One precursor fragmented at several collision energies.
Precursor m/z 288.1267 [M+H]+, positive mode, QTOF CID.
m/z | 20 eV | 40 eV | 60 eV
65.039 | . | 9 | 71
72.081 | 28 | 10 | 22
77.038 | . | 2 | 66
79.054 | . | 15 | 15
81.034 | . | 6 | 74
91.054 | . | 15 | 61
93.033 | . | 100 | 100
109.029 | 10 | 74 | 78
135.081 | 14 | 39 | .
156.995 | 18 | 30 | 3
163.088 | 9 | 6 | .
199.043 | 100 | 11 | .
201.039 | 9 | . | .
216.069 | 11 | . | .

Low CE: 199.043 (C9H11O3S+) most intense. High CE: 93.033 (C6H5O+) most intense.
Which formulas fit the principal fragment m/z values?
216.069 C9H14NO3S+, 199.043 C9H11O3S+, 156.995 C6H5O3S+, 135.081 C9H11O+, 93.033 C6H5O+, 91.054 C7H7+, 79.054 C6H7+, 77.038 C6H5+
Give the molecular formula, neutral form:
C13H21NO4S
Tentative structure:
CCCOc1ccc(S(=O)(=O)NC(CC)CO)cc1
What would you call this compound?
N-(1-hydroxybutan-2-yl)-4-propoxybenzene-1-sulfonamide
